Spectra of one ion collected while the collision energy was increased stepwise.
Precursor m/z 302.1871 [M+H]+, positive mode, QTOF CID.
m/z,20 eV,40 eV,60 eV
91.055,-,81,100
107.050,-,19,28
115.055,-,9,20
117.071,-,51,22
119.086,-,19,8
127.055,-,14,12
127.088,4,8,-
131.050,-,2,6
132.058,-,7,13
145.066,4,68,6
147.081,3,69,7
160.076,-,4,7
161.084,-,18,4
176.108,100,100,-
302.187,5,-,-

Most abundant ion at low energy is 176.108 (C11H14NO+); at high energy it is 91.055 (C7H7+).
1. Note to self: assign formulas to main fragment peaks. 176.108 C11H14NO+, 161.084 C10H11NO+, 147.081 C10H11O+, 145.066 C10H9O+, 132.058 C7H6N3+, 127.055 C10H7+, 119.086 C9H11+, 117.071 C9H9+
2. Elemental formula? C17H23N3O2
3. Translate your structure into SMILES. CC(C)(C)c1noc(CNC2CCc3ccccc3OC2)n1
